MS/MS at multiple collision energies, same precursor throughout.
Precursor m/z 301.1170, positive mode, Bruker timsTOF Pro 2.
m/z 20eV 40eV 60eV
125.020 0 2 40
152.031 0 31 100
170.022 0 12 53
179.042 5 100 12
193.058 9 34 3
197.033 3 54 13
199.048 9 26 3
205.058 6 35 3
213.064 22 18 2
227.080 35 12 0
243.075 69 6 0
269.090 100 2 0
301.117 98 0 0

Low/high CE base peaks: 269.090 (C13H12F3N2O+) / 152.031 (C8H4F2N+).
{"adduct": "[M+H]+", "fragments": "269.090 C13H12F3N2O+, 243.075 C11H10F3N2O+, 227.080 C11H10F3N2+, 213.064 C10H8F3N2+, 199.048 C9H6F3N2+, 197.033 C9H4F3N2+, 179.042 C9H5F2N2+, 170.022 C8H3F3N+", "formula": "C14H15F3N2O2", "smiles": "COCC1CN(c2cc(C#N)ccc2C(F)(F)F)CCO1"}
